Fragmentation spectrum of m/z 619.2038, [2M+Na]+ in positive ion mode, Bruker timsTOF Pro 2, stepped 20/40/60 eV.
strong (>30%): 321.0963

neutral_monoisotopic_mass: 298.1066
What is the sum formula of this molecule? C15H14N4O3
Give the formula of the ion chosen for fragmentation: C30H28N8NaO6+
Q: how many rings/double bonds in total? 11
